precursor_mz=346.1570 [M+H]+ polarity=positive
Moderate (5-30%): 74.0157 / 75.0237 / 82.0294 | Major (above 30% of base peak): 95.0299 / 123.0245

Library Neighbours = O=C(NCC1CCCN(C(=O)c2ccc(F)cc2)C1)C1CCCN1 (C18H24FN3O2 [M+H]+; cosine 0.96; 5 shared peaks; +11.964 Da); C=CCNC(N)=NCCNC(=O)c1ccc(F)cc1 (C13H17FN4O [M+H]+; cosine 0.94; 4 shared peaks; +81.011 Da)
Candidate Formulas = C18H20FN3O3 (+2.5 ppm), C14H24F4NO2P (+4.8 ppm), C13H29ClNO5P (+7.3 ppm); 58 CHNOPSFCl formulas within 10 ppm
Formula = C18H20FN3O3
Fragments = 123.0245 C7H4FO+; 95.0299 C6H4F+
Smiles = Cc1noc(C)c1C(=O)NC1CCN(C(=O)c2ccccc2F)CC1
Instrument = Bruker timsTOF Pro 2
Collision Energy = 60 eV
Ccs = 184.4
